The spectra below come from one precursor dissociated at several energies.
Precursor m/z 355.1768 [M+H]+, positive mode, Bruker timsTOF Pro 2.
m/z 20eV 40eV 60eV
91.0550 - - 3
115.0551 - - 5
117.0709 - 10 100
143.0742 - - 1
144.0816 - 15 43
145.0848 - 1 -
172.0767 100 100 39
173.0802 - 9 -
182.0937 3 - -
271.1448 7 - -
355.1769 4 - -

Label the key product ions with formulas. 172.0767 C11H10NO+; 144.0816 C10H10N+
Candidate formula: C19H22N4O3
Structure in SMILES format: COC1CC(c2nnc(C)o2)N(C(=O)c2cc3c(C)cc(C)cc3[nH]2)C1
